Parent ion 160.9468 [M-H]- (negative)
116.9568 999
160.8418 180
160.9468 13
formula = C5H3ClO2S
fragments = 116.9568 C4H2ClS-
rdbe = 4
instrument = Orbitrap ID-X
collision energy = NCE 20%
